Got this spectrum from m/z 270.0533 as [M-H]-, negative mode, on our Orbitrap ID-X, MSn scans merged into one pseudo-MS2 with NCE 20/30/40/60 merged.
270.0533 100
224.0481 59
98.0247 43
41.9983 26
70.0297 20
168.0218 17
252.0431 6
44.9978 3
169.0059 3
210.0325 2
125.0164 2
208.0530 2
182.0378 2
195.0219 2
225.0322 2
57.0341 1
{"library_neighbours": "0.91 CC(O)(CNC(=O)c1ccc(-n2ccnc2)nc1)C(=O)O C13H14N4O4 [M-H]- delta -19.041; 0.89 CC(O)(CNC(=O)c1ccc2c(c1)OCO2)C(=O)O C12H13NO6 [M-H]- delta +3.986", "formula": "C12H14ClNO4", "smiles": "Cc1ccc(C(=O)NCC(C)(O)C(=O)O)cc1Cl"}
